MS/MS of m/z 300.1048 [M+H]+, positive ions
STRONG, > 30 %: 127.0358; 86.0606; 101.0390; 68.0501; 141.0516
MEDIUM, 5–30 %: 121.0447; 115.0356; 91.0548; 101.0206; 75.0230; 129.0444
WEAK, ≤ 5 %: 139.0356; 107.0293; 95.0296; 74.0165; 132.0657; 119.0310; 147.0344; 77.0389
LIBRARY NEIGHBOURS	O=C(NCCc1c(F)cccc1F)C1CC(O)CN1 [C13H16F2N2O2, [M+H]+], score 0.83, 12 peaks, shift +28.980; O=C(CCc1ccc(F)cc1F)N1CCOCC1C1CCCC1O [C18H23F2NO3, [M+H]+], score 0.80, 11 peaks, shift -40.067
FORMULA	C14H15F2NO4
FRAGMENTS	141.0516 C8H7F2+, 127.0358 C7H5F2+, 121.0447 C8H6F+, 115.0356 C6H5F2+, 101.0390 C8H5+, 86.0606 C4H8NO+, 75.0230 C6H3+, 68.0501 C4H6N+
SMILES	O=C(O)C1CC(O)CN1C(=O)CCc1ccc(F)c(F)c1
INSTRUMENT	Bruker timsTOF Pro 2
COLLISION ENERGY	60 eV
CCS	160.9
